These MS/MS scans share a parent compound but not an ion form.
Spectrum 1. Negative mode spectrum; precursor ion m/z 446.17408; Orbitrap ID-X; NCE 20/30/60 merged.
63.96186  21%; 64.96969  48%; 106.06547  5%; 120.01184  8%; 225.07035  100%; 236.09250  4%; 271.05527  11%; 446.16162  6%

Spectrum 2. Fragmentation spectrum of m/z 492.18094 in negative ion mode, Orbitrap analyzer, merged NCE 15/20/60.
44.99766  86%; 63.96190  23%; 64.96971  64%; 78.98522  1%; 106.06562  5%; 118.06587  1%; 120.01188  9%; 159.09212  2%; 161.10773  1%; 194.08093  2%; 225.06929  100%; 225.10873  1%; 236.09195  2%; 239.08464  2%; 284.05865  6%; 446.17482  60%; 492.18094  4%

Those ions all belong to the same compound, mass 447.1814 from 446.17408 as [M-H]-; 447.1827 from 492.18094 as [M+HCOO]-.
FORMULA	C22H29N3O5S
FRAGMENTS	from the [M+HCOO]- precursor, 446.17482 C22H28N3O5S-; 225.06929 C10H13N2O2S-; 120.01188 C3H6NO2S-; 64.96971 HO2S-; 63.96190 O2S-
SMILES	COc1ccc(CC(=O)NCCS(=O)(=O)N2CCN(c3ccccc3)CC2)cc1OC
